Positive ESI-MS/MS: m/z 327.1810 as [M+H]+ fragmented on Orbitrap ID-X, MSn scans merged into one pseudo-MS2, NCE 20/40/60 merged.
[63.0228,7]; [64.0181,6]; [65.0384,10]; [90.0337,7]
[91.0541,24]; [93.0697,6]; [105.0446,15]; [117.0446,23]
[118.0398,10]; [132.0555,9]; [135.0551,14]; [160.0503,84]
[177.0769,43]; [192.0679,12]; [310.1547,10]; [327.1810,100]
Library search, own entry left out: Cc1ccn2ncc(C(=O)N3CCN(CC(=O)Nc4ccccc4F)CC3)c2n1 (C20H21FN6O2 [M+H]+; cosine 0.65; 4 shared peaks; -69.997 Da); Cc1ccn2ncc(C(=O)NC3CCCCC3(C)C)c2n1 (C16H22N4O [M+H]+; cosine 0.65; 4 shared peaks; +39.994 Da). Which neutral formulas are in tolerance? C14H27FO7 (-1.1 ppm), C18H22N4O2 (-1.7 ppm), C17H26O6 (+2.4 ppm); 17 CHNOPSFCl formulas within 5 ppm. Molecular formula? C18H22N4O2. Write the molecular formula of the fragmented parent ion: C18H23N4O2+. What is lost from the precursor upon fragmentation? H3N (ammonia) to 310.1547. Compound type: Organoheterocyclic compounds / Pyrrolopyridines. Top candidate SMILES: NC(=O)c1cnc2[nH]ccc2c1NC1C2CC3CC1CC(O)(C3)C2. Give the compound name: Peficitinib.
